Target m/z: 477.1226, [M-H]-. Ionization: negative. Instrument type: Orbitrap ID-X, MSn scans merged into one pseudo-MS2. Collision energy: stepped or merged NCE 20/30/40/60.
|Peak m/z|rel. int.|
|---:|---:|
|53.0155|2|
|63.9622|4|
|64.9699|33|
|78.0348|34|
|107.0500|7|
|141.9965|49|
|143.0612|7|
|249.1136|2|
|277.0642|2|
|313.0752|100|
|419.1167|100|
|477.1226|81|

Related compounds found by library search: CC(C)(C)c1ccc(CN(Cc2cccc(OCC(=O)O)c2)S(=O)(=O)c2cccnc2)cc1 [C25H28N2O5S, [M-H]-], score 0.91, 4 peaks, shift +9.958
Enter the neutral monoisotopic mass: 478.1311
Top-ranked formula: C24H22N4O5S
Chemical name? Taprenepag
Report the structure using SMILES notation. c1(CN(Cc2cccc(OCC(=O)O)c2)S(=O)(=O)c2cccnc2)ccc(-n2cccn2)cc1
